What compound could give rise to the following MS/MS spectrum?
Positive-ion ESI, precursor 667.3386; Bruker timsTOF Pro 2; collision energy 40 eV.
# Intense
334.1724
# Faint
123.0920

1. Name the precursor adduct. [2M+H]+
2. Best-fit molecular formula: C18H21F2N3O
3. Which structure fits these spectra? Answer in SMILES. c1(C2(CNC(=O)C(C)c3c(C)n[nH]c3C)CC2)c(F)cccc1F
4. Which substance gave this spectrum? N-{[1-(2,6-difluorophenyl)cyclopropyl]methyl}-2-(3,5-dimethyl-1H-pyrazol-4-yl)propanamide
